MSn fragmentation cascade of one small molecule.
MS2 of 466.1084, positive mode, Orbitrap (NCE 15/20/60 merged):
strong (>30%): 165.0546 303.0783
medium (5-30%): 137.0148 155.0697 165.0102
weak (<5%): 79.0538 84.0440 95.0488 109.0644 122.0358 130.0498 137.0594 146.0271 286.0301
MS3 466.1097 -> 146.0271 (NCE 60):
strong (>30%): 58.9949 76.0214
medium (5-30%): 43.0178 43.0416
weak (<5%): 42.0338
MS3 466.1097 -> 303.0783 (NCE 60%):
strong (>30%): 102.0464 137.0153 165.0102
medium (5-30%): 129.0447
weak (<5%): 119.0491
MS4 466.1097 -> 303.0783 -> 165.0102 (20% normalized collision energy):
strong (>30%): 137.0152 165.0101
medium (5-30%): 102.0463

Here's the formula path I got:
C22H25ClNO6S+ -(C17H17ClO4)-> C5H8NO2S+
C22H25ClNO6S+ -(C5H9NO3S)-> C17H16ClO3+ -(C8H10O2)-> C9H6ClO+
{"adduct": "[M+H]+", "formula": "C22H24ClNO6S", "smiles": "COc1ccc(C(=O)CC(SCC(NC(C)=O)C(=O)O)c2ccc(Cl)cc2)cc1OC"}
